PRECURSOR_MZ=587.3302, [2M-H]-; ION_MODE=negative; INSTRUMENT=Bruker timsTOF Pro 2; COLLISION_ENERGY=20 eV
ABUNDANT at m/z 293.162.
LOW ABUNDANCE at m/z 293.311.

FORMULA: C14H22N4O3
FRAGMENTS: 293.162 C14H21N4O3-
RDBE: 6
